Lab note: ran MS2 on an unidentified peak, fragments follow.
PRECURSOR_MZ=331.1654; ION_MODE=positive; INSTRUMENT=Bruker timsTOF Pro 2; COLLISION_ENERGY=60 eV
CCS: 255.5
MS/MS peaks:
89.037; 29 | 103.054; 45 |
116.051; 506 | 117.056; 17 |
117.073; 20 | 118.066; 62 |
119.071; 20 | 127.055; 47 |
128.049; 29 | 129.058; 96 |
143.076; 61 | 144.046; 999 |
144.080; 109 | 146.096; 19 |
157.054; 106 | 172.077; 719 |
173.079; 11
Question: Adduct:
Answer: [M+H]+
Question: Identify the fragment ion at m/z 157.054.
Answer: C10H7NO+
Question: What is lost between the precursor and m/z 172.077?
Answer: C7H13NO3
Question: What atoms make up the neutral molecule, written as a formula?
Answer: C18H22N2O4
Question: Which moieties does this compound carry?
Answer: carboxylic acid, amide, benzene ring, indole
Question: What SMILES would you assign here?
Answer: CCn1cc(C(=O)NC2(CC(=O)O)CCOCC2)c2ccccc21
Question: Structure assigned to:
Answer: 2-[4-(1-ethyl-1H-indole-3-amido)oxan-4-yl]acetic acid
